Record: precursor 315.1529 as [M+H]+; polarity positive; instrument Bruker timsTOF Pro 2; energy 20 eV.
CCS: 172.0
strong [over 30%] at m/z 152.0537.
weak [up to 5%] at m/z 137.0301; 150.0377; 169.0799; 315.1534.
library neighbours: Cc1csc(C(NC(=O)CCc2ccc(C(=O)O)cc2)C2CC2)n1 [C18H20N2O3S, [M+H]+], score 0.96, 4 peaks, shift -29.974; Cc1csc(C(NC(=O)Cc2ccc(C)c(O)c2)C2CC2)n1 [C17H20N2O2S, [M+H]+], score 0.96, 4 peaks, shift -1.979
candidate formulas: C18H22N2OS (+1.1 ppm), C14H25ClF2O3 (-1.3 ppm), C14H28ClFO2S (-8.4 ppm); 40 CHNOPSFCl formulas within 10 ppm
formula: C18H22N2OS
fragments: 152.0537 C8H10NS+, 150.0377 C8H8NS+
rdbe: 9
groups: amide; benzene ring; thiazole
smiles: Cc1cnc(C(NC(=O)CC(C)c2ccccc2)C2CC2)s1
